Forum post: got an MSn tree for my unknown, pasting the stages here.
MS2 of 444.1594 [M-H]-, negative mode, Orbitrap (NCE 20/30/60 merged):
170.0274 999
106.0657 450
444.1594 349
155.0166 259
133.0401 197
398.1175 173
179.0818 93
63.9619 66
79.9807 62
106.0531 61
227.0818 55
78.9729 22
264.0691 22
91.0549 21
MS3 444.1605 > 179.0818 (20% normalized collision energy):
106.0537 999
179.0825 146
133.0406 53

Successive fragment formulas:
C22H26N3O5S- -(C13H15NO3S)-> C9H11N2O2-
FORMULA: C22H27N3O5S
SMILES: c1(NC(=O)OCC)ccc(NC(=O)C2CCN(S(=O)(=O)c3ccc(C)cc3)CC2)cc1
